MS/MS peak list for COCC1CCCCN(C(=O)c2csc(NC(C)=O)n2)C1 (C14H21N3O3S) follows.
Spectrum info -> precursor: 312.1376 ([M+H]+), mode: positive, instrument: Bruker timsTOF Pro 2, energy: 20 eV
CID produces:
> 30 %: 169.0074 [C6H5N2O2S+]	280.1119 [C13H18N3O2S+]	312.1386 [C14H22N3O3S+]
5–30 %: 238.1021 [C11H16N3OS+]
≤ 5 %: 126.9962 [C4H3N2OS+]	187.0189	270.1272 [C12H20N3O2S+]
CCS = 169.5
